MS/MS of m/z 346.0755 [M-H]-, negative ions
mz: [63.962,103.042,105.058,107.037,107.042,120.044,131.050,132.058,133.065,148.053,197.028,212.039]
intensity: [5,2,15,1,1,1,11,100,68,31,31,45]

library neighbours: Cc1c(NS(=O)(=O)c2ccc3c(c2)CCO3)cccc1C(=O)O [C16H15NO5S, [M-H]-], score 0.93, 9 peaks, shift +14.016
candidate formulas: C17H17NO5S (+0.1 ppm), C10H14FN7O4S (+4.5 ppm), C13H17NO10 (-7.1 ppm); 87 CHNOPSFCl formulas within 10 ppm
formula: C17H17NO5S
smiles: C1(C)Cc2cc(S(=O)(=O)Nc3cccc(C(=O)O)c3C)ccc2O1
instrument: Bruker timsTOF Pro 2
collision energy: 60 eV
ccs: 249.5
